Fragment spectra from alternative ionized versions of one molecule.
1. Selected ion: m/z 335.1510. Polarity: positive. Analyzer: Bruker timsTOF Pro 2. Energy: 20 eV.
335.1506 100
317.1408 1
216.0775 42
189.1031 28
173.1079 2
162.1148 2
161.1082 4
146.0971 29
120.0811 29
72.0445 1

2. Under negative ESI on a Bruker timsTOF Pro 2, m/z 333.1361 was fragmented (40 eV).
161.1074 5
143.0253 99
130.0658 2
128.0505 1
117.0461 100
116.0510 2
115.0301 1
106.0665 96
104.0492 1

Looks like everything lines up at 334.1437 from 335.1510 as [M+H]+, 334.1434 from 333.1361 as [M-H]- neutral.
FORMULA	C19H18N4O2
FRAGMENTS	from the [M-H]- precursor, 161.1074 C10H13N2-, 143.0253 C8H3N2O-, 117.0461 C7H5N2-, 106.0665 C7H8N-
SMILES	CN1CCN(C(=O)C(=O)Nc2cccc(C#N)c2)Cc2ccccc21
